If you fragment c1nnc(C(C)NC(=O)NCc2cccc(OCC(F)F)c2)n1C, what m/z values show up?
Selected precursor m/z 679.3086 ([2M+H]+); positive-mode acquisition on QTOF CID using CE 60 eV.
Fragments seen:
73.0472 4
84.0559 100
110.0725 19
127.0990 58
153.0778 67
Collision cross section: 239.7
